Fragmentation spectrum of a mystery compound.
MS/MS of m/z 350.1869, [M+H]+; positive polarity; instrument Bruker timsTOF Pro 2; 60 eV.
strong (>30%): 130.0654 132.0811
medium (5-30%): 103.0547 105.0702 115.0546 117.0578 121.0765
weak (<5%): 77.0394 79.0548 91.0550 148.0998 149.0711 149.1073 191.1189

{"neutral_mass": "349.1790", "precursor_ion": "C21H24N3O2+", "fragments": "132.0811 C9H10N+; 130.0654 C9H8N+; 117.0578 C8H7N+; 115.0546 C9H7+; 105.0702 C8H9+", "diagnostic_ions": "91.0550 = benzyl/tropylium, 77.0394 = phenyl", "formula": "C21H23N3O2", "rdbe": "12", "groups": "amide; secondary amine; benzene ring", "smiles": "CC(=O)N1CCCc2cc(NC(=O)C3Cc4ccccc4CN3)ccc21"}
